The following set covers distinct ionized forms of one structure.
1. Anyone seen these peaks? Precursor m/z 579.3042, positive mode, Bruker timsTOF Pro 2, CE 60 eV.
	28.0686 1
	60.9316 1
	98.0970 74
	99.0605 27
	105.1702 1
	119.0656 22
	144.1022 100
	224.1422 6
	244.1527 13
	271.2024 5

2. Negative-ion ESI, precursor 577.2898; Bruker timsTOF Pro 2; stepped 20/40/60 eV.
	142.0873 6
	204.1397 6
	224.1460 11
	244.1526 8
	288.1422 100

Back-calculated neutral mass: 289.1485 from 579.3042 as [2M+H]+, 289.1485 from 577.2898 as [2M-H]-.
1. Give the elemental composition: C14H21F2NO3
2. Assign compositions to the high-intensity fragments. from the [2M-H]- precursor, 288.1422 C14H20F2NO3-, 224.1460 C13H19FNO-, 204.1397 C13H18NO-, 142.0873 C7H12NO2-
3. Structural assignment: CC1CCCN(C(=O)C2CCC(F)(F)CC2)C1C(=O)O
